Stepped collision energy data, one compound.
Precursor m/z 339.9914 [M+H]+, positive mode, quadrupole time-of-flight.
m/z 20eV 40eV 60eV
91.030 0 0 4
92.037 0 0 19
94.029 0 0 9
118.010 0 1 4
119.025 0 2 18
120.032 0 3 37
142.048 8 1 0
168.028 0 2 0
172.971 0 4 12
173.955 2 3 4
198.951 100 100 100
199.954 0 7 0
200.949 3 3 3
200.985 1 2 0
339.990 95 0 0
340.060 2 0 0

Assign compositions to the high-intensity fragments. 198.951 C6H4BrN2O+; 172.971 C5H6BrN2+; 92.037 C5H4N2+. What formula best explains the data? C10H9BrF3N3O2. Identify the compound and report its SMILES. O=C(Nc1ccncc1Br)N1CC(O)(C(F)(F)F)C1.
